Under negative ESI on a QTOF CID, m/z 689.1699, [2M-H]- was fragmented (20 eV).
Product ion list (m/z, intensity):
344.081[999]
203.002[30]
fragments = 344.081 C14H18NO7S-
formula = C14H19NO7S
groups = carboxylic acid; ester; methoxy; sulfonamide; piperidine; furan
smiles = COC(=O)c1cc(S(=O)(=O)N2CCCCC2(C)C(=O)O)oc1C
